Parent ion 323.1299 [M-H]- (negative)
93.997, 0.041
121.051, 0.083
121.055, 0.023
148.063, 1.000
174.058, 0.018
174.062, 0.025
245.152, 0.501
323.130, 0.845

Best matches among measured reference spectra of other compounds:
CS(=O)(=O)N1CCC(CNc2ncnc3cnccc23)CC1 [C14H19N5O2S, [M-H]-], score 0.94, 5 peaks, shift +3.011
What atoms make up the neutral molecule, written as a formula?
C13H20N6O2S
How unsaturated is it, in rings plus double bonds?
7
Can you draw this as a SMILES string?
Cn1ncc2c(NCC3CCN(S(C)(=O)=O)CC3)ncnc21
Which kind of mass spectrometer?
Bruker timsTOF Pro 2
Energy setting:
20/40/60 eV combined
CCS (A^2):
175.8
